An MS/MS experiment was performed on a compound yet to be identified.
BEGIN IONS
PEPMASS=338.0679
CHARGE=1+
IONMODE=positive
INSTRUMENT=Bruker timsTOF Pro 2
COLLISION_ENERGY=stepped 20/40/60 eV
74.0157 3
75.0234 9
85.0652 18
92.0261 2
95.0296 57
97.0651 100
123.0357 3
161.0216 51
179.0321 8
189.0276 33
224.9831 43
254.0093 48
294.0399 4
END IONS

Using [M+H-H2O]+, the arithmetic 338.0679 + 17.0033 gives 355.0712 Da for M.
Taking C13H16F3NO5S from the 111 candidates at 10 ppm (+3.0 ppm error, RDBE 5).
Fragment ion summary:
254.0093 C8H7F3NO3S+, loss of C5H8O
224.9831 C7H4F3O3S+, loss of C6H11NO
161.0216 C7H4F3O+, loss of C6H11NO3S
97.0651 C6H9O+, loss of C7H6F3NO3S
85.0652 C5H9O+, loss of C8H6F3NO3S
Putative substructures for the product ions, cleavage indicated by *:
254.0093 *CNS(=O)(=O)c1cccc(OC(F)(F)F)c1
224.9831 *S(=O)(=O)c1cccc(OC(F)(F)F)c1
161.0216 *c1cccc(OC(F)(F)F)c1
97.0651 *CC1(*)CCOC1C
The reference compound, C1(C)OCCC1(O)CNS(=O)(=O)c1cccc(OC(F)(F)F)c1, has the formula C13H16F3NO5S.
